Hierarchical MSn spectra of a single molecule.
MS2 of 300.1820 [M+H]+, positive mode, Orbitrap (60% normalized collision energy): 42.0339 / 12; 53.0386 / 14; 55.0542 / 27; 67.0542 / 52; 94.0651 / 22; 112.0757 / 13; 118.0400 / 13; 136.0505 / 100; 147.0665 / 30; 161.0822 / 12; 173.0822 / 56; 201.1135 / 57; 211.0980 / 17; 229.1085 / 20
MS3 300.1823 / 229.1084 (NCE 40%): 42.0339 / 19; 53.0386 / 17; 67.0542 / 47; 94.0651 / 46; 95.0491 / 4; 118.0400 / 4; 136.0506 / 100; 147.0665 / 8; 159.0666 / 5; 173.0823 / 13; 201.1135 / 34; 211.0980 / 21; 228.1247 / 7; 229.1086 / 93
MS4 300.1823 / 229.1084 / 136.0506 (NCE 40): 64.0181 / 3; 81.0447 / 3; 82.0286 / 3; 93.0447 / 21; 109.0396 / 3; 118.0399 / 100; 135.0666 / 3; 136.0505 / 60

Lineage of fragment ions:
C16H22N5O+, minus C4H9N gives C12H13N4O+
{"formula": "C16H21N5O", "smiles": "O=C(NCC1CC1)C1CCCN(c2ncnc3[nH]ccc23)C1"}
